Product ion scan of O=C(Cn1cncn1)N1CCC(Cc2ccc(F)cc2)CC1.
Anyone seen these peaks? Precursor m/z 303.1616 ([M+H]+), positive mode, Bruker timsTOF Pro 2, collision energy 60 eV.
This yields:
strong (>30%): 109.0448
medium (5-30%): 147.0603 135.0606 123.0604 96.0811 83.0288 82.0650
weak (<5%): 115.0544
